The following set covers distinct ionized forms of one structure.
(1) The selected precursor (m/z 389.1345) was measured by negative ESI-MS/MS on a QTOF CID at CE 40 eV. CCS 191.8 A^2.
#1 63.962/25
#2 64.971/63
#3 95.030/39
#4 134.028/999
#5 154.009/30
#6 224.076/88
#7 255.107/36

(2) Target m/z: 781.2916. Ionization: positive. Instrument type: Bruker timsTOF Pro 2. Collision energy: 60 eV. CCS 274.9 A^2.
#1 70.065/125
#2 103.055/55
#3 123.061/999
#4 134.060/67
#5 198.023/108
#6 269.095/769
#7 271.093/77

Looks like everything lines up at 390.1418 from 389.1345 as [M-H]-, 390.1422 from 781.2916 as [2M+H]+ neutral.
Formula: C20H23FN2O3S
Fragments: from the [2M+H]+ precursor, 134.060 C8H8NO+; 123.061 C8H8F+; 103.055 C8H7+; 70.065 C4H8N+
Smiles: Cc1ccc(S(=O)(=O)N2CCCC2)cc1C(=O)NC(C)c1ccc(F)cc1
